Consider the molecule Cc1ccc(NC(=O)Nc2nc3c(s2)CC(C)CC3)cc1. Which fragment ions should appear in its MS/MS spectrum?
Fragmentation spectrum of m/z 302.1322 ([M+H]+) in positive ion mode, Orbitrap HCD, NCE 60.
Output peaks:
46.995=7%
62.018=21%
93.070=12%
113.017=6%
127.032=26%
169.079=100%
195.058=14%
